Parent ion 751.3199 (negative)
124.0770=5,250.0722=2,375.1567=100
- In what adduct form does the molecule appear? [2M-H]-
- What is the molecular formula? C19H24N2O6
- What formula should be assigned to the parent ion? C38H47N4O12-
- Peak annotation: 375.1567 C19H23N2O6-, 124.0770 C7H10NO-
- Substructure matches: carboxylic acid; amide; methoxy; benzene ring
- Molecular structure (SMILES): COc1ccc(C(CC(=O)O)NC(=O)c2cc(C(C)(C)C)on2)c(OC)c1
- Instrument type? Bruker timsTOF Pro 2
- Energy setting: 20 eV
- CCS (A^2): 270.2
